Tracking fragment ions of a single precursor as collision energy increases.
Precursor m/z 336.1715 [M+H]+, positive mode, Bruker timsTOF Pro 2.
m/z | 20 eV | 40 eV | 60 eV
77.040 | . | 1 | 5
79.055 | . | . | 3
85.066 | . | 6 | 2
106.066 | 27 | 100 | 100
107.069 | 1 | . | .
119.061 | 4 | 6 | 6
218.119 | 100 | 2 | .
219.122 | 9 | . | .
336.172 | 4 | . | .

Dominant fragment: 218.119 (C13H16NO2+) at low energy, 106.066 (C7H8N+) at high energy.
Identify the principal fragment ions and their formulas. 218.119 C13H16NO2+; 106.066 C7H8N+. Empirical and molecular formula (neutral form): C20H21N3O2. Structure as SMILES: O=C(Nc1ccc(Cn2cnc3ccccc32)cc1)C1CCOCC1.
